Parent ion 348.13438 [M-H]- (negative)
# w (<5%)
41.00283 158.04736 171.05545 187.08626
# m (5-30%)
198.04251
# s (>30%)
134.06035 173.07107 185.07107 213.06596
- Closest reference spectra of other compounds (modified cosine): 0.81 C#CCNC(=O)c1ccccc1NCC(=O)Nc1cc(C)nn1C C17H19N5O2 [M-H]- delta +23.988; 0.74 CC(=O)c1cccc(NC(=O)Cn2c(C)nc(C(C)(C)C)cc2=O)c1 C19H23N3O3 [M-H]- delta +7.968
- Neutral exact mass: 349.1426
- Anyone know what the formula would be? C20H19N3O3
- Formula, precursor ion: C20H18N3O3-
- Top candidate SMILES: CCc1nc(OCC(=O)Nc2cccc(C(C)=O)c2)c2ccccc2n1
- Instrument: Orbitrap ID-X
- Energy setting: NCE 60
